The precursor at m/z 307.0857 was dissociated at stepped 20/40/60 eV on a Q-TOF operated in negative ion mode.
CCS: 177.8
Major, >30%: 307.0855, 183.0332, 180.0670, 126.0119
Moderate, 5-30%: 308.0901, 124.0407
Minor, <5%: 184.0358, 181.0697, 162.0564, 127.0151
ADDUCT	[M-H]-
FORMULA	C15H17ClN2O3
GROUPS	amide; benzene ring; aryl chloride
SMILES	O=C(CNC(=O)C1CC2CCC1O2)Nc1ccc(Cl)cc1
NAME	N-(4-chlorophenyl)-2-{[(1S,2R,4R)-7-oxabicyclo[2.2.1]heptan-2-yl]formamido}acetamide
